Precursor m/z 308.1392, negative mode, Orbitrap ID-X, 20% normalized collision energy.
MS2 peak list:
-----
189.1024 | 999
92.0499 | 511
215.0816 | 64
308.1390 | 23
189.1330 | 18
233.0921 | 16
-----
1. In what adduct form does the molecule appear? [M-H]-
2. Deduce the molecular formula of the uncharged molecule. C18H19N3O2
3. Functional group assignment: lactam; urea; benzene ring
4. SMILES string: Cc1ccc(NC(=O)Nc2ccccc2)cc1N1CCCC1=O
